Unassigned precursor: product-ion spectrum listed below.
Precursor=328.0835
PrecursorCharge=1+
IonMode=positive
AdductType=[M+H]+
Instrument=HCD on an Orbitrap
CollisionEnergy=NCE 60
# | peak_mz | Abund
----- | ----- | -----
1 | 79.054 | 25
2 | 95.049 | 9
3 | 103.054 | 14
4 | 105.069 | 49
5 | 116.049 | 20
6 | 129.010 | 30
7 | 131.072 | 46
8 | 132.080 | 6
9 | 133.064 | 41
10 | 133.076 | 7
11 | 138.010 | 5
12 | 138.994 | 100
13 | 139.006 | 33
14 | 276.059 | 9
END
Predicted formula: C17H14ClN3O2
What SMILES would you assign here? Cc1ccc(-c2nonc2NC(=O)c2cccc(Cl)c2)cc1C
